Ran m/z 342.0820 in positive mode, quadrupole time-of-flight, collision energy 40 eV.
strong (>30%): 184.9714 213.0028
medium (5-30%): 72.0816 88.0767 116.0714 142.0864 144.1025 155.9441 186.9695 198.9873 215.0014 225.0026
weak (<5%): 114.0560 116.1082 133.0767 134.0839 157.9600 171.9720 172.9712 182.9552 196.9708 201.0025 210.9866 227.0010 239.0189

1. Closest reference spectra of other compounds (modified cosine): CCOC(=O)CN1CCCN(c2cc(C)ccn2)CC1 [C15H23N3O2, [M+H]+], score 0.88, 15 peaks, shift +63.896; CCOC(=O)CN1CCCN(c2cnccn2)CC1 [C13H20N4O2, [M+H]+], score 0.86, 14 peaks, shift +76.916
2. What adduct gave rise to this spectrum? [M+H]+
3. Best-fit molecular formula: C14H20BrN3O2
4. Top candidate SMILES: CCOC(=O)CN1CCCN(c2ccc(Br)cn2)CC1
5. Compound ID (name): ethyl 2-[4-(5-bromopyridin-2-yl)-1,4-diazepan-1-yl]acetate
